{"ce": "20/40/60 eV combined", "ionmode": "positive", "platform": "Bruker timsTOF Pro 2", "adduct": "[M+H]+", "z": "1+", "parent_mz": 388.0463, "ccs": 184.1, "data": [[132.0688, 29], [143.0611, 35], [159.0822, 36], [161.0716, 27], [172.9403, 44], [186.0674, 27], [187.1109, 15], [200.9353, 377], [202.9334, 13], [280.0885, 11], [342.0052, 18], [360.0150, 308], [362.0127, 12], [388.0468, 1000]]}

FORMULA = C18H15BrFN3O
SMILES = CCn1ccnc1-c1cccc(NC(=O)c2c(F)cccc2Br)c1
NAME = 2-bromo-N-[3-(1-ethyl-1H-imidazol-2-yl)phenyl]-6-fluorobenzamide
